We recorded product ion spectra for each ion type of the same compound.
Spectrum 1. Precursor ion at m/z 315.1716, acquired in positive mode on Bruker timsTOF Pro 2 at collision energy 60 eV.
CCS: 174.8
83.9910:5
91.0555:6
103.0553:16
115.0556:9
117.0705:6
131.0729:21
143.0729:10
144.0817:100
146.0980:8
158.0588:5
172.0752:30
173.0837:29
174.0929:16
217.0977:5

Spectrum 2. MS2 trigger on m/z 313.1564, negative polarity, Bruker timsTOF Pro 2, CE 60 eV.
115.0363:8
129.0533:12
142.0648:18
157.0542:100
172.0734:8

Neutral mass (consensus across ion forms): 314.1643 from 315.1716 as [M+H]+, 314.1637 from 313.1564 as [M-H]-
- Which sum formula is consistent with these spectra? C18H22N2O3
- Peak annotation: from the [M+H]+ precursor, 174.0929 C11H12NO+, 173.0837 C11H11NO+, 172.0752 C11H10NO+, 144.0817 C10H10N+, 131.0729 C9H9N+
- Which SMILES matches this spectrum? Cc1c(C(=O)NC(CO)C2CCC2)c2ccccc2n(C)c1=O
